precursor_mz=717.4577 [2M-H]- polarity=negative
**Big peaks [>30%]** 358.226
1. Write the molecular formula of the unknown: C19H29N5O2
2. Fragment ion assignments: 358.226 C19H28N5O2-
3. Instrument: Bruker timsTOF Pro 2
4. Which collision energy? 20 eV
5. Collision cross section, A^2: 265.0
